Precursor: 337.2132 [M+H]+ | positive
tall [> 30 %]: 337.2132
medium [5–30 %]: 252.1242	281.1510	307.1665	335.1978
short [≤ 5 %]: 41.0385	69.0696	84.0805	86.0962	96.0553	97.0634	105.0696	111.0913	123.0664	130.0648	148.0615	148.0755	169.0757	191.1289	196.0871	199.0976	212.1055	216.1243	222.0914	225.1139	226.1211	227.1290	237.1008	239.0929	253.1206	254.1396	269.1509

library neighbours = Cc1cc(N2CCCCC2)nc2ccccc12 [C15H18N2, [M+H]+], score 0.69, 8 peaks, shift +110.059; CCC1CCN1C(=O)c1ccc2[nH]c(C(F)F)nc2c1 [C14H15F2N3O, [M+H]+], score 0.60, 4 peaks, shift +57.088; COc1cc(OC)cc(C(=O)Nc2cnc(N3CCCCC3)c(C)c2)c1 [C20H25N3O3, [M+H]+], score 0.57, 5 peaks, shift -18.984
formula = C19H24N6
fragments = 307.1665 C17H19N6+; 281.1510 C15H17N6+; 269.1509 C14H17N6+; 252.1242 C14H14N5+
diagnostic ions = 84.0805 = tetrahydropyridinium (piperidine type)
smiles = Cc1ccc(Nc2nc(N3CCCCC3)nc3c2cnn3C)c(C)c1
name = N-(2,4-dimethylphenyl)-1-methyl-6-(piperidin-1-yl)-1H-pyrazolo[3,4-d]pyrimidin-4-amine
instrument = Orbitrap ID-X
collision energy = NCE 20/60 merged
